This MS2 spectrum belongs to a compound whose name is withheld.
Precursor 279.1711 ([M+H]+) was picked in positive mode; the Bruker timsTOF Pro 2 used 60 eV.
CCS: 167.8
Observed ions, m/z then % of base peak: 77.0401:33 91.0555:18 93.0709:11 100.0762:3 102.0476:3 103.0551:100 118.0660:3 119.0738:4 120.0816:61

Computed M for [M+H]+: 279.1711 - 1.0073 = 278.1638
10 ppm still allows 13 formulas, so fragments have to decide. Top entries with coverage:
C15H22N2O3 +2.8 ppm, 86%
C13H19FN6 -6.1 ppm, 85%
C9H23N6O2P +6.5 ppm, 23%
Fragment-based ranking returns C15H22N2O3; error = +2.8 ppm, RDBE = 6.
Main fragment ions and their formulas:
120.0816 C8H10N+, loss of C7H13NO3; phenylalanine immonium
119.0738 C8H9N+, loss of C7H14NO3
103.0551 C8H7+, loss of C7H16N2O3
102.0476 C8H6+, loss of C7H17N2O3
100.0762 C5H10NO+, loss of C10H13NO2; methylene-morpholinium
93.0709 C7H9+, loss of C8H14N2O3
91.0555 C7H7+, loss of C8H16N2O3; benzyl/tropylium
77.0401 C6H5+, loss of C9H18N2O3; phenyl
Substructure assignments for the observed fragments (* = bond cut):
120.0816 *C(N)Cc1ccccc1
119.0738 *C(N)Cc1ccccc1
103.0551 *C(*)Cc1ccccc1
102.0476 *C(*)Cc1ccccc1
Assigned: (2S)-2-amino-1-[2-(methoxymethyl)morpholin-4-yl]-3-phenylpropan-1-one / C15H22N2O3 / COCC1CN(C(=O)C(N)Cc2ccccc2)CCO1
